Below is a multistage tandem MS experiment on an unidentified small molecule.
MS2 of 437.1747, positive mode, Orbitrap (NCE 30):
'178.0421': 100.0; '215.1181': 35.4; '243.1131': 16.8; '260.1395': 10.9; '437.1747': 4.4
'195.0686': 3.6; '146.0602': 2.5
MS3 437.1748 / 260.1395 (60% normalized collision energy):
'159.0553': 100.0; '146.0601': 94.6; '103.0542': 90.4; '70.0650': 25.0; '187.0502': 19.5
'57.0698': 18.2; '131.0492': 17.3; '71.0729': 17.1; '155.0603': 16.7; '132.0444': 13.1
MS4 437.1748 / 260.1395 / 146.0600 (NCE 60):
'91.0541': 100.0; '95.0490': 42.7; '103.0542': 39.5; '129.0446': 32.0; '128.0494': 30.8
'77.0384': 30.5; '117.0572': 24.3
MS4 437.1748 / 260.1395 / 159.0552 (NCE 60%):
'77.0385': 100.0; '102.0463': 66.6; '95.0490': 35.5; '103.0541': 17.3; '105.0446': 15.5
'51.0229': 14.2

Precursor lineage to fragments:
C24H26ClN4O2+, minus C10H8ClN gives C14H18N3O2+, minus C5H11NO gives C9H7N2O+
Adduct	[M+H]+
Formula	C24H25ClN4O2
Smiles	CC(C)Cn1nc(CC(=O)NCCc2c[nH]c3ccc(Cl)cc23)c2ccccc2c1=O
